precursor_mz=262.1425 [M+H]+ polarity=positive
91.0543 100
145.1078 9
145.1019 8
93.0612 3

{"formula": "C15H19NO3", "fragments": "145.1078 C7H15NO2+; 145.1019 C11H13+; 91.0543 C7H7+", "smiles": "CN(CC(=O)O)C(=O)C1(c2ccccc2)CCCC1", "instrument": "Bruker timsTOF Pro 2", "collision_energy": "40 eV", "ccs": "156.4"}
